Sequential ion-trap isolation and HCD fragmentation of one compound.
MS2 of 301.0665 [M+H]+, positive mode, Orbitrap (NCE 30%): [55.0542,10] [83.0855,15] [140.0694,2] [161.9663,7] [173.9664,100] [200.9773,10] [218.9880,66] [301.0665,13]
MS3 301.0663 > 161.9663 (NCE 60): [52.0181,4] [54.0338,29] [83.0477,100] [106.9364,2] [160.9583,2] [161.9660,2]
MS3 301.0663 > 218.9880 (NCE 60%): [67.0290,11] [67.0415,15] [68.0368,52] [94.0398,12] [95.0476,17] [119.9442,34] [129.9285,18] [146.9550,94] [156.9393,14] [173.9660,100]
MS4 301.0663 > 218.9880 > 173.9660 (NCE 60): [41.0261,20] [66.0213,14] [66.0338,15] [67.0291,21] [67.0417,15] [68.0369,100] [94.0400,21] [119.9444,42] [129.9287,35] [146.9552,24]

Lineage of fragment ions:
C11H18BrN4O+ -(C8H13NO)-> C3H5BrN3+
C11H18BrN4O+ -(C6H10)-> C5H8BrN4O+ -(CH3NO)-> C4H5BrN3+
What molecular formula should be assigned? C11H17BrN4O
Elucidated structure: C(C(=O)NC1CCCCC1)n1cc(Br)c(N)n1
